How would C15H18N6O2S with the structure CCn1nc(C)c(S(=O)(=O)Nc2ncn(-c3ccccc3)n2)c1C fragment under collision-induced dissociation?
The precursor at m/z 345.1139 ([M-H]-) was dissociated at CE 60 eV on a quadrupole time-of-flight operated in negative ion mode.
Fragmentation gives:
strong (>30%): 95.0622 [C5H7N2-] 123.0931 [C7H11N2-]
medium (5-30%): 94.0533 [C5H6N2-]
